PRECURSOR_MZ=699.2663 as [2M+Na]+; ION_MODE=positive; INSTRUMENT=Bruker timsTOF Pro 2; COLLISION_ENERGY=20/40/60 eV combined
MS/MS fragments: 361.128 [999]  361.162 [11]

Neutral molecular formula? C18H18N4O3
Calculated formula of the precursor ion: C36H36N8NaO6+
For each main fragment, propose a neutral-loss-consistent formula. 361.128 C18H18N4NaO3+
